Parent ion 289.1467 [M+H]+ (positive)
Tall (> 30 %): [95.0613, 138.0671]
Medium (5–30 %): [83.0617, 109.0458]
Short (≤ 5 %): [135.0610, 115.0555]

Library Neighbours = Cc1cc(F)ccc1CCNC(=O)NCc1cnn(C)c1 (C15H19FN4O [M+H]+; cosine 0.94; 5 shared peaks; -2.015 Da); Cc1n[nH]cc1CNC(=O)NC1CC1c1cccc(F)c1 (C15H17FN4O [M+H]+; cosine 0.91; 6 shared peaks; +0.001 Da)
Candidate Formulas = C15H17FN4O (+2.7 ppm), C11H22F2O6 (+3.4 ppm), C16H26Cl2 (-6.0 ppm), C14H21FO5 (+7.4 ppm), C8H14F2N10 (+8.1 ppm); 22 CHNOPSFCl formulas within 10 ppm
Formula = C15H17FN4O
Diagnostic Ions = 109.0458 = fluorobenzyl
Rdbe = 9
Groups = urea; benzene ring; pyrazole; aryl fluoride
Name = 3-[(1R,2S)-2-(4-fluorophenyl)cyclopropyl]-1-[(1-methyl-1H-pyrazol-4-yl)methyl]urea
Smiles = Cn1cc(CNC(=O)NC2CC2c2ccc(F)cc2)cn1
Instrument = Bruker timsTOF Pro 2
Collision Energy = 40 eV
Ccs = 177.3
